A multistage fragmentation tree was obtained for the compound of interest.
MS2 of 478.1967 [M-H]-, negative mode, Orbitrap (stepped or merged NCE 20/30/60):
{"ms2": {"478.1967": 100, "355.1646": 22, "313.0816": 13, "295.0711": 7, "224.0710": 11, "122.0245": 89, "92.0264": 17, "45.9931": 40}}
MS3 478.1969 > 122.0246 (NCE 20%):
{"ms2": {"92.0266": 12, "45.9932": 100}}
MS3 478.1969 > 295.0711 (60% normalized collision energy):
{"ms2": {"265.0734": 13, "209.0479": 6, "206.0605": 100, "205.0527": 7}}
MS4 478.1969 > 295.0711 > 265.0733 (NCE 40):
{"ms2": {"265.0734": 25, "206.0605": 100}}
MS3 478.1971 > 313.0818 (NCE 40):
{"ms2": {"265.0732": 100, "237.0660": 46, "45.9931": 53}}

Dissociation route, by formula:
C26H28N3O6- -(C20H24N2O4)-> C6H4NO2-
C26H28N3O6- -(C10H17NO2)-> C16H11N2O4- -(NO)-> C16H11NO3-
C26H28N3O6- -(C10H15NO)-> C16H13N2O5-
Give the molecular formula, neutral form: C26H29N3O6. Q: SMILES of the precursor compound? COC(=O)C1=C(C)NC(C)=C(C(=O)OCCN(C)Cc2ccccc2)C1c1cccc([N+](=O)[O-])c1. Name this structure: Nicardipine.
